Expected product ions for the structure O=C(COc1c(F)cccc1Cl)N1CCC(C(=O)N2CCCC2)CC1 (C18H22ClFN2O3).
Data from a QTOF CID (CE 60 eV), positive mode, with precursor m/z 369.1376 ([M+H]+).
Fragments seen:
Mass | int | ion
126.0924 | 100 | C7H12NO+
82.0658 | 16 | C5H8N+
84.0817 | 12 | C5H10N+
124.0762 | 11 | C7H10NO+
72.0816 | 10 | C4H10N+
159.0017 | 8 | C7H5ClFO+
95.0298 | 8 | C6H4F+
131.0071 | 7 | C6H5ClF+
96.0814 | 6 | C6H10N+
128.9912 | 4 | C6H3ClF+
83.0740 | 4 | C5H9N+
111.0007 | 4 | 
108.0816 | 3 | 
125.0856 | 3 | C7H11NO+
97.0891 | 3 | C6H11N+
84.0456 | 2 | C4H6NO+
140.1078 | 2 | C8H14NO+
110.0613 | 2 | 
98.0608 | 2 | C5H8NO+
166.1235 | 2 | 
Ion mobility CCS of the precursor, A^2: 184.2
